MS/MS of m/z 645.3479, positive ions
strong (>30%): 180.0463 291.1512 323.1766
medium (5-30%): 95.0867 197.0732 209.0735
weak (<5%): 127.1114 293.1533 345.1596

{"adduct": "[2M+H]+", "neutral_mass": "322.1693", "formula": "C17H23FN2O3", "fragments": "323.1766 C17H24FN2O3+, 127.1114 C8H15O+, 95.0867 C7H11+", "smiles": "COC1(C)CC(NC(=O)c2ccc(F)c(NC(C)=O)c2)C1(C)C", "instrument": "Bruker timsTOF Pro 2", "collision_energy": "40 eV", "ccs": "258.3"}
